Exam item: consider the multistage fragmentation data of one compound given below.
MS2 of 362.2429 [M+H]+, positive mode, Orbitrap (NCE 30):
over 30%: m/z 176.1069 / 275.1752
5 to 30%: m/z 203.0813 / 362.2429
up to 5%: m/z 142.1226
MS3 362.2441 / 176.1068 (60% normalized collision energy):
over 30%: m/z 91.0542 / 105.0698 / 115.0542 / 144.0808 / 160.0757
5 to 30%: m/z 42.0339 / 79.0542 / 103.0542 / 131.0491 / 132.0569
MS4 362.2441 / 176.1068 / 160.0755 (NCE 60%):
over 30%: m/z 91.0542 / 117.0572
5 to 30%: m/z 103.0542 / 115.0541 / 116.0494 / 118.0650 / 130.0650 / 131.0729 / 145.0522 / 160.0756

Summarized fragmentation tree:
C20H32N3O3+, minus C9H18N2O2 gives C11H14NO+, minus CH4 gives C10H10NO+
Formula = C20H31N3O3
Smiles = COc1cccc2c1CCN(CC(=O)NCC(C)(C)N1CCOCC1)C2
